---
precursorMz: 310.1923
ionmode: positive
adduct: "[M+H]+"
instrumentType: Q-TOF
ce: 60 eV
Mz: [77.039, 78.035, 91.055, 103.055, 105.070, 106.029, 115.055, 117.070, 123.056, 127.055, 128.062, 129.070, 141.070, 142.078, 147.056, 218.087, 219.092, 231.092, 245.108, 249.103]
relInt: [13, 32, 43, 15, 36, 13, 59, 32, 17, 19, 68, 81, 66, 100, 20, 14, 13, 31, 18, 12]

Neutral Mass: 309.1841
Fragments: 142.078 C11H10+; 141.070 C11H9+; 129.070 C10H9+; 128.062 C10H8+; 115.055 C9H7+
Formula: C19H23N3O
Groups: amide; aniline nitrogen; benzene ring; pyridine
Smiles: CNC(=O)c1cccnc1N1CCc2ccccc2C(C)(C)C1
Name: 2-(1,1-dimethyl-2,3,4,5-tetrahydro-1H-3-benzazepin-3-yl)-N-methylpyridine-3-carboxamide
